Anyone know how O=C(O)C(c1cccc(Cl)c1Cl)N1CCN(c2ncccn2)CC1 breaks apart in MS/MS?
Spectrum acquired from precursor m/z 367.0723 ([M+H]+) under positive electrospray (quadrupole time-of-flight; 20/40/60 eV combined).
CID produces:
68.050	4	C4H6N+
79.030	6	C4H3N2+
80.050	3	C5H6N+
95.061	3	C5H7N2+
96.056	71	C4H6N3+
109.064	4
111.000	5	C6H4Cl+
120.056	11	C6H6N3+
121.063	6
122.072	64	C6H8N3+
148.088	15	C8H10N3+
149.085	3
158.977	3	C7H5Cl2+
163.098	4	C8H11N4+
164.106	5
165.114	7	C8H13N4+
174.972	4	C7H5Cl2O+
200.004	3	C9H8Cl2N+
321.067	6	C15H15Cl2N4+
367.073	100	C16H17Cl2N4O2+
